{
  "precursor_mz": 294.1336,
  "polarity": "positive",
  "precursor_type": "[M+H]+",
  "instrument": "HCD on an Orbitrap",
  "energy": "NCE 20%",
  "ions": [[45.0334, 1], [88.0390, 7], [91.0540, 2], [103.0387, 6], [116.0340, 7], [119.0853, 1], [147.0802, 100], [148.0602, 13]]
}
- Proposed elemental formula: C15H19NO5
- Which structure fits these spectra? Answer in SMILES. COC(=O)COCC(=O)NC1CC(C)Oc2ccccc21
